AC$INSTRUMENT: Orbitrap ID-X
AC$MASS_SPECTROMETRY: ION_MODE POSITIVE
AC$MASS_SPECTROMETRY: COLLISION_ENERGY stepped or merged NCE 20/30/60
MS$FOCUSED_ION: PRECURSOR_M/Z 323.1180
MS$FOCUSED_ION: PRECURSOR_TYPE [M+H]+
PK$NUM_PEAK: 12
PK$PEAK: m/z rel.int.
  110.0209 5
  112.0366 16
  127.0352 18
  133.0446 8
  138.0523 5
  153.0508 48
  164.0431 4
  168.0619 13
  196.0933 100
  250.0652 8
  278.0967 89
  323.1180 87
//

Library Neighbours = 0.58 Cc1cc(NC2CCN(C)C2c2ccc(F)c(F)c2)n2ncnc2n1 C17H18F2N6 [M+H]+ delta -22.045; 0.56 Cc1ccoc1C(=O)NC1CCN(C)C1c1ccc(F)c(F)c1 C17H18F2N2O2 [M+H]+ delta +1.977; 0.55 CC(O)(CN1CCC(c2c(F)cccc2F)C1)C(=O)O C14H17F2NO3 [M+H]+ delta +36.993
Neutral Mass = 322.1105
Formula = C14H15F5N2O
Fragments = 278.0967 C13H13F5N+; 196.0933 C11H12F2N+; 153.0508 C9H7F2+; 127.0352 C7H5F2+; 112.0366 C3H5F3N+
Smiles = NC1CCC(c2cccc(F)c2F)CN(CC(F)(F)F)C1=O
Name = (3R,6S)-3-Amino-6-(2,3-difluorophenyl)-1-(2,2,2-trifluoroethyl)azepan-2-one
